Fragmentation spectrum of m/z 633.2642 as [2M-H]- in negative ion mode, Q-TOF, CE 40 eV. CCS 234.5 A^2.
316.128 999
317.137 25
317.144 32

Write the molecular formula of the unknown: C14H18F3N3O2. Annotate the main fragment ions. 316.128 C14H17F3N3O2-.
